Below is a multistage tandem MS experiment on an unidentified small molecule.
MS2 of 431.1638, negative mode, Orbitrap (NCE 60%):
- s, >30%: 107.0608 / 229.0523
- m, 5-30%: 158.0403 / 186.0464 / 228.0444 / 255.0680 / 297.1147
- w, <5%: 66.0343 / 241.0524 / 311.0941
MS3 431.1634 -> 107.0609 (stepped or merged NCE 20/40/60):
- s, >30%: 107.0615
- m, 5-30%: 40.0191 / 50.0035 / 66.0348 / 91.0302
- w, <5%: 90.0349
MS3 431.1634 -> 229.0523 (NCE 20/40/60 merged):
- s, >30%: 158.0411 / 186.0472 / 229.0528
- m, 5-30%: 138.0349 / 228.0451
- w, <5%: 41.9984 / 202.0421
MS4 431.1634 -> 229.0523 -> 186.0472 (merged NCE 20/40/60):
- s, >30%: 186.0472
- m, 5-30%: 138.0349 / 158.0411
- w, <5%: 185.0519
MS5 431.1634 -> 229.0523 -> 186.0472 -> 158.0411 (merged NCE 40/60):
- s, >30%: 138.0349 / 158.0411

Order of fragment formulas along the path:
C23H20FN6O2- -(C17H13FN4O2)-> C6H7N2-
{"adduct": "[M-H]-", "formula": "C23H21FN6O2", "smiles": "Cc1cccc(NC(=O)C2CCCN(c3ncnc4onc(-c5ccc(F)cc5)c34)C2)n1", "name": "1-[3-(4-fluorophenyl)-[1,2]oxazolo[5,4-d]pyrimidin-4-yl]-N-(6-methylpyridin-2-yl)piperidine-3-carboxamide"}
